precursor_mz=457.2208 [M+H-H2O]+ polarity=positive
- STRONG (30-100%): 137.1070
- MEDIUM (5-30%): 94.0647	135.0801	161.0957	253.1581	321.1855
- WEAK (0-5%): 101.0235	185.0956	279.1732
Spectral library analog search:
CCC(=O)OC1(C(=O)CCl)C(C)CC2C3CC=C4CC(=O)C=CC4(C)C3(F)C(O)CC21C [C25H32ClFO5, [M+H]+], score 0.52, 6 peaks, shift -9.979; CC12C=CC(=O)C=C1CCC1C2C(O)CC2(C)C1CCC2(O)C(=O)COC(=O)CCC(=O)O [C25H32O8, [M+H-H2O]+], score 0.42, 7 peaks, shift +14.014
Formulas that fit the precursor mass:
C23H26N10O2 (+0.1 ppm), C20H30ClF3N8 (+1.4 ppm), C20H27FN10O3 (-2.3 ppm), C26H34O8 (-2.7 ppm), C15H30F4N10OS (-4.2 ppm); 99 CHNOPSFCl formulas within 5 ppm
Formula:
C26H34O8
Identify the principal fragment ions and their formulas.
321.1855 C22H25O2+; 279.1732 C20H23O+; 253.1581 C18H21O+; 185.0956 C13H13O+; 161.0957 C11H13O+; 135.0801 C9H11O+; 101.0235 C4H5O3+
Compound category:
Steroids and steroid derivatives / Pregnane steroids
Name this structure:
Methylprednisolone hemisuccinate
Putative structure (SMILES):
CC1CC2C(C(O)CC3(C)C2CCC3(O)C(=O)COC(=O)CCC(=O)O)C2(C)C=CC(=O)C=C12
Instrument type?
Orbitrap ID-X
Collision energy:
NCE 20%
